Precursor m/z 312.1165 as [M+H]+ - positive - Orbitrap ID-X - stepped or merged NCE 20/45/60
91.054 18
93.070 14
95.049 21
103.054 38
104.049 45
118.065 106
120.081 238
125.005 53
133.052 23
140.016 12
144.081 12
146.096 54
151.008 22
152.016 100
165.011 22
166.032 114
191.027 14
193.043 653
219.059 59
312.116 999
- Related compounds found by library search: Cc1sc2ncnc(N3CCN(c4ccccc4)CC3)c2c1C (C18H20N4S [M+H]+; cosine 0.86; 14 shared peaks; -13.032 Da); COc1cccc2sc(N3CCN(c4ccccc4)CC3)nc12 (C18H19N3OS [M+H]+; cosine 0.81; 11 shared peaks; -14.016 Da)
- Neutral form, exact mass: 311.1092
- What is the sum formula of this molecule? C17H17N3OS
- Give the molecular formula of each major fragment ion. 193.043 C9H9N2OS+, 120.081 C8H10N+, 118.065 C8H8N+
- Which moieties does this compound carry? phenol; aniline nitrogen; benzene ring; piperazine; thiazole
- Which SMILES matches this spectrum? Oc1ccc2nc(N3CCN(c4ccccc4)CC3)sc2c1
- Record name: 2-(4-phenylpiperazin-1-yl)benzo[d]thiazol-6-ol
